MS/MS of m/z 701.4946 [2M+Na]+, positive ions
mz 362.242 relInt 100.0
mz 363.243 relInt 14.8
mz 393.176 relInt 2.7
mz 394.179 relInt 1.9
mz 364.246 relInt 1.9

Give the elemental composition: C18H33N3O3. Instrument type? Bruker timsTOF Pro 2. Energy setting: 40 eV. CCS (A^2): 272.8.
